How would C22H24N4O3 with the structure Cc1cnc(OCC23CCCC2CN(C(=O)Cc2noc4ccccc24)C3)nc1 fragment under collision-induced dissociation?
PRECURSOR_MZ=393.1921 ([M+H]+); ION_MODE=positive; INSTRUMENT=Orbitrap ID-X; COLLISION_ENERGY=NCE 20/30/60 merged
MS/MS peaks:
INTENSE (> 30 %): [393.1923 [C22H25N4O3+] 283.1446 [C17H19N2O2+] 124.1118 [C8H14N+] 111.0550 [C5H7N2O+]]
MODERATE (5–30 %): [177.0659 [C9H9N2O2+] 160.0392 [C9H6NO2+] 150.0549 107.0853 [C8H11+] 79.0540 [C6H7+]]
FAINT (≤ 5 %): [234.1605 [C13H20N3O+] 189.0659 [C10H9N2O2+] 95.0853 [C7H11+]]
